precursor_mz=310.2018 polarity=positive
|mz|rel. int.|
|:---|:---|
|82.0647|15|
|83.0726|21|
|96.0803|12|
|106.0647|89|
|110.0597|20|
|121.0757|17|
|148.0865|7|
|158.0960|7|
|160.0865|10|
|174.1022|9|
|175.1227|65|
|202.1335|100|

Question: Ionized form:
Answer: [M+H]+
Question: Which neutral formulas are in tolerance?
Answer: C10H27N7O2S (-0.6 ppm), C17H27NO4 (+1.7 ppm), C18H23N5 (-2.7 ppm); 7 CHNOPSFCl formulas within 5 ppm
Question: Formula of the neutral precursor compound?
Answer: C18H23N5
Question: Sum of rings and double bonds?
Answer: 10
Question: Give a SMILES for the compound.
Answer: c1ccc(CN2CCCC(Nc3ncnc4c3CCC4)C2)nc1
Question: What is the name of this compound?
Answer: N-{5H,6H,7H-CYCLOPENTA[D]PYRIMIDIN-4-YL}-1-[(PYRIDIN-2-YL)METHYL]PIPERIDIN-3-AMINE
Question: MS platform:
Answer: Orbitrap ID-X
Question: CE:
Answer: 60% (normalized)
